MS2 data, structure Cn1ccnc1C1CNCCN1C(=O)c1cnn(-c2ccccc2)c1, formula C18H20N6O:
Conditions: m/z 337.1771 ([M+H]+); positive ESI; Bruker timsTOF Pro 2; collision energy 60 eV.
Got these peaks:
171.0559 100 C10H7N2O+
144.0450 9
143.0610 8 C9H7N2+
129.0457 7
116.0501 30
97.0765 7 C5H9N2+
83.0613 9 C4H7N2+
77.0396 10 C6H5+
CCS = 186.3
